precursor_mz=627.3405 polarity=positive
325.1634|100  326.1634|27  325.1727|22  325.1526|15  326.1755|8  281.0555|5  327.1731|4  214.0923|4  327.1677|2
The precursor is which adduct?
[2M+Na]+
Anyone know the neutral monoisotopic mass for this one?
302.1743
Formula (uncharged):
C16H22N4O2
Assign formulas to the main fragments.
325.1634 C16H22N4NaO2+
Which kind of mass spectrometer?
Bruker timsTOF Pro 2
Collision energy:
60 eV
CCS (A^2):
232.7
